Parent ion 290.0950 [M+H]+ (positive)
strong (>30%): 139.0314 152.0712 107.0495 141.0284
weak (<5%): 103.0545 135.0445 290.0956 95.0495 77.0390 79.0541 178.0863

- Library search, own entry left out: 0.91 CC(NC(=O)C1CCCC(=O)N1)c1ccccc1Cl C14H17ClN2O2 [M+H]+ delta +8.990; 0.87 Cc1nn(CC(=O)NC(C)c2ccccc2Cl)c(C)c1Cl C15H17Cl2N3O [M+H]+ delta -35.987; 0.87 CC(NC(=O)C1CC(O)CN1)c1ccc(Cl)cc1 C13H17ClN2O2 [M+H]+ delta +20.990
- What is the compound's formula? C16H16ClNO2
- Candidate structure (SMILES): c1cccc(C(C)NC(=O)COc2ccccc2)c1Cl
- Instrument: Bruker timsTOF Pro 2
- CE: 20 eV
- Collision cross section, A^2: 167.0
